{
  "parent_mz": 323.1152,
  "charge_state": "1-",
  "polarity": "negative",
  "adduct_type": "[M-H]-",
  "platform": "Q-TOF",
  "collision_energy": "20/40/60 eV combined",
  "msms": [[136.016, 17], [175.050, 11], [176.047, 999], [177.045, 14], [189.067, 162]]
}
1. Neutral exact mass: 324.1222
2. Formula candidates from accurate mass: C17H16N4O3 (+0.7 ppm), C10H13FN10O2 (+5.5 ppm), C14H26Cl2N2S (+9.6 ppm); 51 CHNOPSFCl formulas within 10 ppm
3. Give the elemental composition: C17H16N4O3
4. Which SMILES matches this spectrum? N#Cc1cn(C2CC2)c(=O)n(CCC(=O)Nc2ccccc2)c1=O
5. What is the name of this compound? 3-(5-cyano-3-cyclopropyl-2,6-dioxo-1,2,3,6-tetrahydropyrimidin-1-yl)-N-phenylpropanamide
